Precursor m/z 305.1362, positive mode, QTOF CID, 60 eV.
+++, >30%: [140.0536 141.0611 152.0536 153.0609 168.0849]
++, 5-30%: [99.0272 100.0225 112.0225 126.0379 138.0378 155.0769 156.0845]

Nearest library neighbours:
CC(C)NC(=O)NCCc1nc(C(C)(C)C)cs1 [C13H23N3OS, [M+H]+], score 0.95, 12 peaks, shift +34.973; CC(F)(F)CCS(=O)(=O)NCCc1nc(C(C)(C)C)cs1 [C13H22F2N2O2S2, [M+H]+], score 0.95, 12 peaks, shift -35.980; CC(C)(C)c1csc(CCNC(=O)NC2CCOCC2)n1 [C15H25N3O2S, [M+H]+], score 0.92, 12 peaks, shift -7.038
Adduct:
[M+H]+
Which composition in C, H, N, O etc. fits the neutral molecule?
C13H24N2O2S2
Assign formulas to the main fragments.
153.0609 C8H11NS+; 152.0536 C8H10NS+; 140.0536 C7H10NS+
Assigned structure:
CCCCS(=O)(=O)NCCc1nc(C(C)(C)C)cs1
